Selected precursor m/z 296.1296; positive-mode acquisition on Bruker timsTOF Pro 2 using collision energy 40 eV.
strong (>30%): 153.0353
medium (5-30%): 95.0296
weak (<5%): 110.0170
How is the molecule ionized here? [M+H]+
Molecular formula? C15H18FNO4
Annotated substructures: carboxylic acid, amide, methoxy, benzene ring, piperidine, aryl fluoride
What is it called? 1-(2-fluoro-4-methoxybenzoyl)-3-methylpiperidine-2-carboxylic acid
Deduced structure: COc1ccc(C(=O)N2CCCC(C)C2C(=O)O)c(F)c1
